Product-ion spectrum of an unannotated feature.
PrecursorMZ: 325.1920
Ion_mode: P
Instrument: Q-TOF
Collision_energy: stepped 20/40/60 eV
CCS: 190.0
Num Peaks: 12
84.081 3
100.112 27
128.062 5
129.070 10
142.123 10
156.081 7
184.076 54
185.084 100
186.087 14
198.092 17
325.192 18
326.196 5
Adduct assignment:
[M+H]+
MolecularFormula:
C20H24N2O2
2D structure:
CC1CCN(C(=O)COc2ccc(Nc3ccccc3)cc2)CC1
